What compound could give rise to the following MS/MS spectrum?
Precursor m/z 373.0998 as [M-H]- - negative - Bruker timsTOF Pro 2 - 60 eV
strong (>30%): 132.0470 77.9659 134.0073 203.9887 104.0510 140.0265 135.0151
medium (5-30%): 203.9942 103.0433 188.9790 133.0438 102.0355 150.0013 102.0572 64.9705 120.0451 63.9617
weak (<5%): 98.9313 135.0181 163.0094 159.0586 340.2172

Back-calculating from [M-H]-, 373.0998 + 1.0073 yields a neutral mass of 374.1071 Da.
At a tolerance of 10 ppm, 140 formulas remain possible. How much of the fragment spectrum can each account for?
C13H17F2N6O3P +0.8 ppm, 97%
C16H23ClN2O4S +1.0 ppm, 99%
C15H23N2O5PS +1.5 ppm, 99%
Equally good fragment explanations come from C16H23ClN2O4S and C15H23N2O5PS. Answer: C16H23ClN2O4S, with +1.0 ppm error and RDBE 6.
Subformula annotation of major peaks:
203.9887 C7H7ClNO2S-, loss of C9H15NO2
188.9790 C7H6ClO2S-, loss of C9H16N2O2
135.0151 C7H5NS-, loss of C9H17ClNO4
134.0073 C7H4NS-, loss of C9H18ClNO4
77.9659 NO2S-, loss of C16H22ClNO2
Putative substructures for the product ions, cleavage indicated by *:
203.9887 *N(*)S(=O)(=O)c1cccc(C)c1Cl
188.9790 *S(=O)(=O)c1cccc(C)c1Cl
These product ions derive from CCN(CC(=O)O)C1CCN(S(=O)(=O)c2cccc(C)c2Cl)CC1, molecular formula C16H23ClN2O4S.
